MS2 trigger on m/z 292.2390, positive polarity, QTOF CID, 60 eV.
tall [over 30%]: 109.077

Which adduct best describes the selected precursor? [M+H]+
What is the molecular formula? C17H29N3O
Contained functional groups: secondary amine; pyrazole
Compound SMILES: C=CCCCC(NCc1cnn(C)c1C)C1(C)CCCO1
